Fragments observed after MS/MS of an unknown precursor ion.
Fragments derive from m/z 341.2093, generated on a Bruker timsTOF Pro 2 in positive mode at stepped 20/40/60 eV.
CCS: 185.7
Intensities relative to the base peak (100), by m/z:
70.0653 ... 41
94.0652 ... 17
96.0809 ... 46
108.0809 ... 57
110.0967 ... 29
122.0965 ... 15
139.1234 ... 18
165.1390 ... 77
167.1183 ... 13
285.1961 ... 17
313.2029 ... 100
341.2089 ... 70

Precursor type [M+H]+; M(neutral) = 341.2093 - 1.0073 = 340.2020 Da.
Considering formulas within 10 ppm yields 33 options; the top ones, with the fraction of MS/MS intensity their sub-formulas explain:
C15H25FN6O2 -0.8 ppm, 100%
C16H29N4O2P -2.3 ppm, 77%
C18H24N6O +2.5 ppm, 100%
C18H32N2S2 +3.9 ppm, 93%
Result: C18H24N6O (+2.5 ppm, RDBE 10). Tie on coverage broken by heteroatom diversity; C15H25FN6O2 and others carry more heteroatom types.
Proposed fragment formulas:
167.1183 C9H15N2O+, loss of C9H10N4
165.1390 C10H17N2+, loss of C8H8N4O
139.1234 C8H15N2+, loss of C10H10N4O
122.0965 C8H12N+, loss of C10H13N5O
110.0967 C7H12N+, loss of C11H13N5O
108.0809 C7H10N+, loss of C11H15N5O
96.0809 C6H10N+, loss of C12H15N5O
94.0652 C6H8N+, loss of C12H17N5O
70.0653 C4H8N+, loss of C14H17N5O; pyrrolinium (proline/pyrrolidine immonium)
Fragments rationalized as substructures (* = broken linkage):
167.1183 *C(=O)N1CC2CN(C)CC2(C)C1
139.1234 *N1CC2CN(C)CC2(C)C1
122.0965 *CC1CN(C)CC1(C)C*
96.0809 *C1CN(C)CC1(*)C
Assigned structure Cc1ccc(-c2nnn(CC(=O)N3CC4CN(C)CC4(C)C3)n2)cc1; molecular formula C18H24N6O.
